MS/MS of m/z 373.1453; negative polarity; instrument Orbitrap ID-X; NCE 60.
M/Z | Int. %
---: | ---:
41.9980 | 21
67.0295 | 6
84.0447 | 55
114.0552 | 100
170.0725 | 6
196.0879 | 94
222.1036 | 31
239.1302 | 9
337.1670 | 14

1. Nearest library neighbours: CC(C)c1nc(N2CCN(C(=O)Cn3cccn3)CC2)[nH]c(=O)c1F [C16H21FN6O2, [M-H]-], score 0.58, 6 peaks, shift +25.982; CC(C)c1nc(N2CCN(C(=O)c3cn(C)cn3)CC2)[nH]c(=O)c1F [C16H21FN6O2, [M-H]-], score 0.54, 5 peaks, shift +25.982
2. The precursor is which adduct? [M+Cl]-
3. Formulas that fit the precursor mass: C16H23FN4O3 (+1.4 ppm), C16H31FO2S2 (+2.8 ppm), C11H24ClFN8O (+3.9 ppm), C10H24FN8O2P (+4.5 ppm); 16 CHNOPSFCl formulas within 5 ppm
4. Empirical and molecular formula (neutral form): C16H23FN4O3
5. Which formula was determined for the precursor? C16H23ClFN4O3-
6. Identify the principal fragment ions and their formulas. 337.1670 C16H22FN4O3-, 41.9980 CNO-
7. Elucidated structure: CC(C)c1nc(N2CCN(C(=O)C3CCOC3)CC2)[nH]c(=O)c1F
